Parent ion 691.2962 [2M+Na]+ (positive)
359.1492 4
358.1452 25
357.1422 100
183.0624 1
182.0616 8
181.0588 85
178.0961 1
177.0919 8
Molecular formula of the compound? C17H22N2O5
In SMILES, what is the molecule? CC(C)(NC(=O)CCN1CCOC1=O)c1ccc2c(c1)OCCO2
Instrument: Bruker timsTOF Pro 2
Energy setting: 60 eV
CCS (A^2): 244.5
